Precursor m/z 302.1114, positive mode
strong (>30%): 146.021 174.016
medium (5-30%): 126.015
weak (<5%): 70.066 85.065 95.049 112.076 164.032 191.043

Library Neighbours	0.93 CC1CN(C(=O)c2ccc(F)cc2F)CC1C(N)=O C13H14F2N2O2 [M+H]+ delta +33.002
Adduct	[M+H]+
Formula	C13H14F3N3O2
Precursor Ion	C13H15F3N3O2+
Smiles	c1c(C(=O)NC2CCC(=O)NC2C)cncc1C(F)(F)F
Instrument	Bruker timsTOF Pro 2
Collision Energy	40 eV
Ccs	172.9
